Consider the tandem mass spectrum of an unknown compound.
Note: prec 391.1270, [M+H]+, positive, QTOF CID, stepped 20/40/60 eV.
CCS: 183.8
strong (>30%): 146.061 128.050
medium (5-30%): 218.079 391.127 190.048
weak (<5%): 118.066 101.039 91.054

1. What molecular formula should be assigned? C20H17F3N2O3
2. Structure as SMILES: O=C1CC(C(=O)N2CCCc3cc(OC(F)(F)F)ccc32)c2ccccc2N1
